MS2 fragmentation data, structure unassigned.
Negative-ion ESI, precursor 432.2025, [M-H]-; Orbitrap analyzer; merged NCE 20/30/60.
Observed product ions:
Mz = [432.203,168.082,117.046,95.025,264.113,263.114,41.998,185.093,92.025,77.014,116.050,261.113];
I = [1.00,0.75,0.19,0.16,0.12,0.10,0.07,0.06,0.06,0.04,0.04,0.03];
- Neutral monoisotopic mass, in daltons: 433.2114
- What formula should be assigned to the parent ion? C24H26N5O3-
- Which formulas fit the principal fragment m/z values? 264.113 C16H14N3O-; 263.114 C12H15N4O3-; 168.082 C12H10N-
- Formula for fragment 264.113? C16H14N3O-
- To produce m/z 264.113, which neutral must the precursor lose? C8H12N2O2
- List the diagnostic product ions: 41.998 = cyanate
- What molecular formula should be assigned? C24H27N5O3
- Total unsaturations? 14
- What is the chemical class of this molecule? Pyrimidines and pyrimidine derivatives
- What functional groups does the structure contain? amide; aniline nitrogen; benzene ring; pyrimidine
- In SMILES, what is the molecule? O=C(CCCCCCNC(=O)c1cnc(N(c2ccccc2)c2ccccc2)nc1)NO
